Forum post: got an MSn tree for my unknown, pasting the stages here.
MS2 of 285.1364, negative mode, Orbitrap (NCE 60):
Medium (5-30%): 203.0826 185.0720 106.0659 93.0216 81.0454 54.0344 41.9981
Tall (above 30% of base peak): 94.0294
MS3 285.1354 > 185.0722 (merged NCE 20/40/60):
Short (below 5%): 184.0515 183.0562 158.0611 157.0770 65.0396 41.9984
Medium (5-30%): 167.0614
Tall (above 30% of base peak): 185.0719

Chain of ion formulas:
C15H17N4O2- -(C4H8N2O)-> C11H9N2O-
What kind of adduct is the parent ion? [M-H]-
Formula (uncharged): C15H18N4O2
Annotated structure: Cn1nccc1C1CCCCN1C(=O)c1ccc[nH]c1=O
Identity: 3-[2-(1-methyl-1H-pyrazol-5-yl)piperidine-1-carbonyl]pyridin-2-ol
